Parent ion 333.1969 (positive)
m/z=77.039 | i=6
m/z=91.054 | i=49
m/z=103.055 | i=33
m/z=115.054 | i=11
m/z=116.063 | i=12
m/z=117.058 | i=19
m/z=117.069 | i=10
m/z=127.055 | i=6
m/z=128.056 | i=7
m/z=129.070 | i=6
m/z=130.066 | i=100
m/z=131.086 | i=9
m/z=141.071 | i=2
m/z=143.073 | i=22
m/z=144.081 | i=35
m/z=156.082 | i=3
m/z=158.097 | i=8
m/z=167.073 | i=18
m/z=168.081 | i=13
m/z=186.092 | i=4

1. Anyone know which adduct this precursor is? [M+H]+
2. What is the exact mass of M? 332.1889
3. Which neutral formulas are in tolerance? C22H24N2O (+2.3 ppm), C20H29O2P (-2.7 ppm), C17H30FO3P (-6.1 ppm); 26 CHNOPSFCl formulas within 10 ppm
4. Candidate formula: C22H24N2O
5. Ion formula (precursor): C22H25N2O+
6. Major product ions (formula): 144.081 C10H10N+; 143.073 C10H9N+; 130.066 C9H8N+; 103.055 C8H7+; 91.054 C7H7+
7. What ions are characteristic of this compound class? 130.066 = indolylmethyl (quinolinium)
8. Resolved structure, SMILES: O=C(CCCc1c[nH]c2ccccc12)NCC1(c2ccccc2)CC1
9. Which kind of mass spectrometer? Bruker timsTOF Pro 2
10. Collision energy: 60 eV
11. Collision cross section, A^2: 180.3
